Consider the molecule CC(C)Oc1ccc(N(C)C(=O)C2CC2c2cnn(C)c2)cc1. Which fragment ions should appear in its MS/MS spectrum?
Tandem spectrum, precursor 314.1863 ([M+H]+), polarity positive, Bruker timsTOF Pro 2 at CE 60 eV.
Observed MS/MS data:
147.0675:47 [C9H9NO+],
146.0603:67 [C9H8NO+],
122.0606:100 [C7H8NO+],
121.0763:83 [C7H9N2+],
109.0524:40,
106.0520:23 [C6H6N2+],
105.0701:22 [C8H9+],
105.0450:36 [C6H5N2+],
104.0498:21 [C7H6N+],
94.0653:81 [C6H8N+],
94.0420:54,
93.0576:22 [C6H7N+],
80.0498:68 [C5H6N+],
77.0388:46 [C6H5+]
